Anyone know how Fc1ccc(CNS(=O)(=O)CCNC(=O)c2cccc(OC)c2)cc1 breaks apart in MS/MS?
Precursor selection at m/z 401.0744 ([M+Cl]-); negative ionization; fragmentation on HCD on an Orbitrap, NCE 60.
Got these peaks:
41.9983:15 63.9622:58 64.9700:100 78.9857:21 79.9572:5 93.0015:5 94.9809:11 95.0300:5 150.0560:88 170.0080:8 178.0880:3 188.0187:33 242.0500:3
